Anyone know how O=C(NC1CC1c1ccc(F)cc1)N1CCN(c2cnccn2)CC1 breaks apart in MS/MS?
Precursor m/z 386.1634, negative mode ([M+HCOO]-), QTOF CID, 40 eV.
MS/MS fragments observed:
163.099|100,176.051|95,94.041|39
CCS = 198.9
